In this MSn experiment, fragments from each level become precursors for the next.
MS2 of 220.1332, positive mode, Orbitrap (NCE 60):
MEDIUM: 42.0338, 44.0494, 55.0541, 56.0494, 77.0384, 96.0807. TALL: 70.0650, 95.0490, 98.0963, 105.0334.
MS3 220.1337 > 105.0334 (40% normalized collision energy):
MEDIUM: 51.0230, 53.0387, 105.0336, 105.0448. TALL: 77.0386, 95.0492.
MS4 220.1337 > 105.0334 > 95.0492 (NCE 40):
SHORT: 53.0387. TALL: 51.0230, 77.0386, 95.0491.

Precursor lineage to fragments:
C13H18NO2+ -(C6H13NO)-> C7H5O+
{"adduct": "[M+H]+", "formula": "C13H17NO2", "name": "(S)-UFR2709", "smiles": "CN1CCCC1COC(=O)c1ccccc1"}
